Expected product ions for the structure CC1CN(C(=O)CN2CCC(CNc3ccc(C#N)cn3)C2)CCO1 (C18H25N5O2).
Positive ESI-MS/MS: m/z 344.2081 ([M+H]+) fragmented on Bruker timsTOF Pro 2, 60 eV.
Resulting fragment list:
strong (30-100%) | 103.0298 [C6H3N2+]	157.0644	172.0876 [C10H10N3+]
medium (5-30%) | 96.0814 [C6H10N+]	120.0566 [C6H6N3+]	121.0405 [C6H5N2O+]	130.0405 [C7H4N3+]	132.0564 [C7H6N3+]	144.0574 [C8H6N3+]	155.0615 [C10H7N2+]	156.0573 [C9H6N3+]	170.0721 [C10H8N3+]
Ion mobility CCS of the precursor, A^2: 186.2
